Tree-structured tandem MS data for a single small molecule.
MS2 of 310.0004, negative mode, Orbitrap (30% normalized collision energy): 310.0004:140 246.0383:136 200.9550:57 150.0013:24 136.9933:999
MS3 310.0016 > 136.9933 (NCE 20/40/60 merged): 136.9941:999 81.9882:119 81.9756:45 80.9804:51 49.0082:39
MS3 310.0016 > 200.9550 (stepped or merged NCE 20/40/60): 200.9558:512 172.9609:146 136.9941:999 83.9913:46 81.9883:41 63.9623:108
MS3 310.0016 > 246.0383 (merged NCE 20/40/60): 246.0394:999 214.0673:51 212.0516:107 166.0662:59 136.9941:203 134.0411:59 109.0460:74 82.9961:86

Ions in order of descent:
C13H9FNO3S2- -(C7H6FO2S)-> C6H3NOS-
C13H9FNO3S2- -(C7H6F)-> C6H3NO3S2-
C13H9FNO3S2- -(O2S)-> C13H9FNOS-
adduct: [M-H]-
formula: C13H10FNO3S2
smiles: c1cc2c(s1)C(=O)CS(=O)(=O)N2Cc1cccc(F)c1
